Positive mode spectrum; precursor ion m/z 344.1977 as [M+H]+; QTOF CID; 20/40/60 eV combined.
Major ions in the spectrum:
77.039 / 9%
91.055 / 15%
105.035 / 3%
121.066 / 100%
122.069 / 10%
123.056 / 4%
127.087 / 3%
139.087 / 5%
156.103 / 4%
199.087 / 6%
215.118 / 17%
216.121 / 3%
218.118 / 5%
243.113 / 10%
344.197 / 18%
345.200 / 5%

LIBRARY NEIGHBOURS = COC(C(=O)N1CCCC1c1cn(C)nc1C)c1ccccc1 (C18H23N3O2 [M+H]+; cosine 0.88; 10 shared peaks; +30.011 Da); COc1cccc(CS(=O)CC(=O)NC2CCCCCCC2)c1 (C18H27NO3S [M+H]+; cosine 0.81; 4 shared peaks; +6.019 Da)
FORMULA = C19H25N3O3
PRECURSOR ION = C19H26N3O3+
GROUPS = amide; methoxy; benzene ring; pyrrolidine; pyrazole
SMILES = COc1c(C2CCCN2C(=O)C(OC)c2ccccc2)c(C)nn1C
NAME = 2-methoxy-1-[2-(5-methoxy-1,3-dimethyl-1H-pyrazol-4-yl)pyrrolidin-1-yl]-2-phenylethan-1-one
